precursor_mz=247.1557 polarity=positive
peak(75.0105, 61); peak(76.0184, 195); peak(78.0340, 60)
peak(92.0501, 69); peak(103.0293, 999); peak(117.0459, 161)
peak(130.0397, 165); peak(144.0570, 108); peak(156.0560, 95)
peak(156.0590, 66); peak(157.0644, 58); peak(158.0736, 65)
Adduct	[M+H]+
Neutral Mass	246.1481
Formula	C13H18N4O
Rdbe	7
Name	5-[4-(2-methoxyethyl)piperazin-1-yl]pyridine-2-carbonitrile
Smiles	c1(N2CCN(CCOC)CC2)ccc(C#N)nc1
Instrument	Bruker timsTOF Pro 2
Collision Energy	60 eV
Ccs	164.1
